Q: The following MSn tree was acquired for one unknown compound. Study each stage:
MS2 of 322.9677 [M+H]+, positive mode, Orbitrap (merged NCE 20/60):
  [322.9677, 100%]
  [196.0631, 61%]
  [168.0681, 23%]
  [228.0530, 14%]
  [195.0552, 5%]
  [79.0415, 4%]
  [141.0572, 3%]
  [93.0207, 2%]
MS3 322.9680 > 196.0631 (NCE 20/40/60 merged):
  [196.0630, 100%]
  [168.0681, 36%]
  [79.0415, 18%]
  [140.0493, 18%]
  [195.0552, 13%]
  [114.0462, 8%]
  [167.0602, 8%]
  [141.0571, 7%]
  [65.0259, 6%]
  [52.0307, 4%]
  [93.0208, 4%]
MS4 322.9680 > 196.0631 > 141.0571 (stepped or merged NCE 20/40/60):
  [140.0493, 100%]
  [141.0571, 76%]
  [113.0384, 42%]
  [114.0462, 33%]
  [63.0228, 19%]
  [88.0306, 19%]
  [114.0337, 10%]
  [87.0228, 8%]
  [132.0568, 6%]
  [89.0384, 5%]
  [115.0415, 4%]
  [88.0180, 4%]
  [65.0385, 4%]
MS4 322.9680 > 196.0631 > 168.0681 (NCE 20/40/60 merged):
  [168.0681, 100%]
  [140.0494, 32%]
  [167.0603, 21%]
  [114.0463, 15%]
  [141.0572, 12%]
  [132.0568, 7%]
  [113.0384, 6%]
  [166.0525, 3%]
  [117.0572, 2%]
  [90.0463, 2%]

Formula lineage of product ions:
C12H8IN2O+ -(I)-> C12H8N2O+ -(C2HNO)-> C10H7N+
C12H8IN2O+ -(I)-> C12H8N2O+ -(CO)-> C11H8N2+
Question: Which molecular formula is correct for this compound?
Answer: C12H7IN2O
Question: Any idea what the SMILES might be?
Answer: Ic1ccc(-c2nc3ncccc3o2)cc1
